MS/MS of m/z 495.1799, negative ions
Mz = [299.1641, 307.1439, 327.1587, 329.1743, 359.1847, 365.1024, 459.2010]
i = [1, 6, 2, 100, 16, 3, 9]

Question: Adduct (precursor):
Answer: [M+Cl]-
Question: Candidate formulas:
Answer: C17H38FN4O3PS2 (-0.4 ppm), C25H32O8 (+1.7 ppm), C20H42Cl2N2OS2 (-2.3 ppm), C20H34Cl2N6O2 (-3.3 ppm), C22H24N10O2 (+4.6 ppm); 91 CHNOPSFCl formulas within 5 ppm
Question: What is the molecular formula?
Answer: C25H32O8
Question: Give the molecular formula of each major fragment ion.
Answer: 459.2010 C25H31O8-; 365.1024 C21H17O6-
Question: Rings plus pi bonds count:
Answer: 10
Question: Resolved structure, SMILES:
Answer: C1C(O)C2C(CCC3=CC(=O)C=CC32C)C2CCC(O)(C(=O)COC(=O)CCC(=O)O)C12C
Question: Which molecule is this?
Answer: Prednisolone hemisuccinate
Question: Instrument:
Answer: Orbitrap ID-X
Question: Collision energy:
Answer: NCE 20
